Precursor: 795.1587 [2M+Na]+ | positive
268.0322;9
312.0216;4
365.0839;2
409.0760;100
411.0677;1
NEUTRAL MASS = 386.0849
FORMULA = C18H15FN4O3S
INSTRUMENT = Bruker timsTOF Pro 2
COLLISION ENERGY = 60 eV
CCS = 265.8
